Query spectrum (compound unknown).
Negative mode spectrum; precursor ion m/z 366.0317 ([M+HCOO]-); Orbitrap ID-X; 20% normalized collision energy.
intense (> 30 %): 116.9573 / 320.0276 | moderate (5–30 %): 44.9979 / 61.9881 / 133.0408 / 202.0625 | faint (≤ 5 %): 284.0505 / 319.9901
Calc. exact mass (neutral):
321.0339
Looking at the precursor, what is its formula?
C15H13ClN3O4S-
What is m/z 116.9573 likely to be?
C4H2ClS-
Losses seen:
CH2O2 (formic acid from the adduct) to 320.0276
From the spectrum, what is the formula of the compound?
C14H12ClN3O2S
How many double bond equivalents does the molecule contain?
10
What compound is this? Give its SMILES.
O=C(NCCn1cc(-c2ccoc2)cn1)c1ccc(Cl)s1
